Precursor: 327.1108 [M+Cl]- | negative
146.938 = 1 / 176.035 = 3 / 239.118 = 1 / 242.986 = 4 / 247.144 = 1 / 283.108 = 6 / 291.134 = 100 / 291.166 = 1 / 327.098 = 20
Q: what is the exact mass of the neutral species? 292.1423
Formula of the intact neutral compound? C15H20N2O4
Fragment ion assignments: 291.134 C15H19N2O4-
Which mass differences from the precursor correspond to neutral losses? ClH (hydrogen chloride) to 291.134
What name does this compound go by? 3-({[(2,5-dimethyloxolan-3-yl)carbamoyl]amino}methyl)benzoic acid
Proposed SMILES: CC1CC(NC(=O)NCc2cccc(C(=O)O)c2)C(C)O1
Instrument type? Orbitrap ID-X
Energy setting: NCE 20
